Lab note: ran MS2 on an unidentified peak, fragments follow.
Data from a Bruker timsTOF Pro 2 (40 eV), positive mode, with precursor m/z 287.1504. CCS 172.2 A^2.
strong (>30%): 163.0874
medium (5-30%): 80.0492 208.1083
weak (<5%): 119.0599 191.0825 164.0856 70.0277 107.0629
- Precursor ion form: [M+H]+
- Elemental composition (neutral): C15H18N4O2
- Notes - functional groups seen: amide; aniline nitrogen; pyridine; morpholine
- Give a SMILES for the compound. O=C(NCc1ccc[nH]1)c1cc(N2CCOCC2)ccn1
